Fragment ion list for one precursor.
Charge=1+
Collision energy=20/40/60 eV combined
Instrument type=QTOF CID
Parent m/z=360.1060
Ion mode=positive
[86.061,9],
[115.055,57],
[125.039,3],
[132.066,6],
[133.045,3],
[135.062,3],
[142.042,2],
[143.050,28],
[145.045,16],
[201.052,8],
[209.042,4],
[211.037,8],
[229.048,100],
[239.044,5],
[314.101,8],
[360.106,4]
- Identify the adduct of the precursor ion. [M+H]+
- Monoisotopic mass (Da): 359.0981
- The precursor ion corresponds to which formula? C16H17F3NO5+
- Fragment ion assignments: 229.048 C11H8F3O2+; 211.037 C11H6F3O+; 201.052 C10H8F3O+; 145.045 C7H7F2O+; 86.061 C4H8NO+
- Can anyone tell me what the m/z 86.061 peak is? C4H8NO+
- Going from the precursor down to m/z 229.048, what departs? C5H9NO3
- Chemical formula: C16H16F3NO5
- Ring/double-bond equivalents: 8
- Structural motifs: carboxylic acid; amide; benzene ring; morpholine; trifluoromethyl
- 2D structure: C1(c2ccccc2OC(F)(F)F)CC1C(=O)N1CCOCC1C(=O)O
